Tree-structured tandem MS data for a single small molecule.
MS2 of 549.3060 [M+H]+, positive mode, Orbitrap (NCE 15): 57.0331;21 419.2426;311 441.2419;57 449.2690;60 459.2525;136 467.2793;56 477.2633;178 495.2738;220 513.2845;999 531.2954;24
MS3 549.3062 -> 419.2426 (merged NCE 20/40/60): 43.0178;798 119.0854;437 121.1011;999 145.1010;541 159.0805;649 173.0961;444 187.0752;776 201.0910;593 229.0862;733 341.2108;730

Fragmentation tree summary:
C30H45O9+ -(C6H10O3)-> C24H35O6+
1. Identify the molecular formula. C30H44O9
2. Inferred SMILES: CC(CC(=O)CC(C)(O)C1CC(=O)C2(C)C3=C(C(=O)C(O)C12C)C1(C)CCC(O)C(C)(C)C1CC3O)C(=O)O
3. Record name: 20-Hydroxylganoderic acid G
